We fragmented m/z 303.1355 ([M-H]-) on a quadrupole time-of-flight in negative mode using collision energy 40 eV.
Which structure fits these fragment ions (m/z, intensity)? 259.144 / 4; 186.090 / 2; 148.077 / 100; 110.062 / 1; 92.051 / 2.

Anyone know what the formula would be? C16H20N2O4. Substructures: carboxylic acid; amide; benzene ring. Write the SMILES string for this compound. CN(C)C(=O)c1ccc(C(=O)NC2(C(=O)O)CCCC2)cc1.
